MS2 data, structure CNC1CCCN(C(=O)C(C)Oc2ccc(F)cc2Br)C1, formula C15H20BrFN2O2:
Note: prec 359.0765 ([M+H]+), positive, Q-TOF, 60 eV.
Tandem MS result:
68.0497 (8), 82.0654 (11), 83.0737 (9), 84.0812 (44), 94.0217 (5), 96.0811 (16), 100.0765 (3), 109.0456 (49), 110.0530 (27), 110.0969 (5), 111.1053 (3), 112.0323 (14), 124.0759 (3), 126.0921 (10), 137.0406 (14), 138.0484 (100), 138.0917 (6), 139.0996 (3), 172.9402 (21), 216.9663 (10)
CCS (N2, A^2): 168.9
